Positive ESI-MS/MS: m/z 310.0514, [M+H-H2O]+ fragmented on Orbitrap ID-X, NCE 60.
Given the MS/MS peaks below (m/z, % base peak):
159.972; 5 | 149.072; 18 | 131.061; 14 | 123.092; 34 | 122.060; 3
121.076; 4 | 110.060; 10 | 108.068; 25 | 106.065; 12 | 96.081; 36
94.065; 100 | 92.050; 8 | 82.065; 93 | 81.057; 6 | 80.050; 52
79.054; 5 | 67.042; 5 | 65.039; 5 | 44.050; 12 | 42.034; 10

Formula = C14H15Cl2N3O2
Smiles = Cn1cccc1C(O)CNC(=O)Nc1ccc(Cl)c(Cl)c1
